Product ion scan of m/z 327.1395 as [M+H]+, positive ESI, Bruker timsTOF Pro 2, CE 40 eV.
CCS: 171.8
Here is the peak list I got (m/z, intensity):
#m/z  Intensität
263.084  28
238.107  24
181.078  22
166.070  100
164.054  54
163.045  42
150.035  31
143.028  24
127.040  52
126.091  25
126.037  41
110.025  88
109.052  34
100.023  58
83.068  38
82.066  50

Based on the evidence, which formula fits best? C16H18N6S. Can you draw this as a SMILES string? c1(SCC)cccc(CNc2ncnc(-n3cccn3)c2N)c1.
